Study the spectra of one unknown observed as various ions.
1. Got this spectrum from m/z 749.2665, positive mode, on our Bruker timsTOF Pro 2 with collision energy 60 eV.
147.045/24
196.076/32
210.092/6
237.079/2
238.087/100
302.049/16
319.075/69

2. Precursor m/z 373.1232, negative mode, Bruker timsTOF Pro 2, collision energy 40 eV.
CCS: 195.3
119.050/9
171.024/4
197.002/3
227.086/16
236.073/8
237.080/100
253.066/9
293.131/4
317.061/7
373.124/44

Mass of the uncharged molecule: 374.1296 from 749.2665 as [2M+H]+; 374.1305 from 373.1232 as [M-H]-.
{"formula": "C19H22N2O4S", "fragments": "from the [M-H]- precursor, 317.061 C15H13N2O4S-, 237.080 C15H11NO2-, 236.073 C15H10NO2-, 227.086 C10H15N2O2S-, 119.050 C8H7O-", "smiles": "CC(C)(C)NS(=O)(=O)c1cccc(NC(=O)c2ccc3c(c2)CCO3)c1"}
